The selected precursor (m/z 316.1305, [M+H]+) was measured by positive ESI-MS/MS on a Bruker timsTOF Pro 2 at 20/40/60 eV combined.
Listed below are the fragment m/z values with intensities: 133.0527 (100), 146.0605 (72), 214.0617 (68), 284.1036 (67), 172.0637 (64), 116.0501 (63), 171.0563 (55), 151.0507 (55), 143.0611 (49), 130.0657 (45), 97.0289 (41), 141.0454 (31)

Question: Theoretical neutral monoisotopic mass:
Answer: 315.1219
Question: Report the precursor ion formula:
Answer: C16H18N3O4+
Question: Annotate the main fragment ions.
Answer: 284.1036 C15H14N3O3+; 214.0617 C11H8N3O2+; 146.0605 C9H8NO+; 133.0527 C8H7NO+; 116.0501 C8H6N+
Question: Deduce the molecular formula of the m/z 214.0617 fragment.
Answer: C11H8N3O2+
Question: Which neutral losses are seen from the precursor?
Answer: CH4O (methanol) to 284.1036
Question: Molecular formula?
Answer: C16H17N3O4
Question: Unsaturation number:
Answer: 10
Question: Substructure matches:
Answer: methoxy, benzene ring, indole
Question: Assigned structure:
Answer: COC1(c2nnc(COc3ccc4[nH]ccc4c3)o2)CCOC1
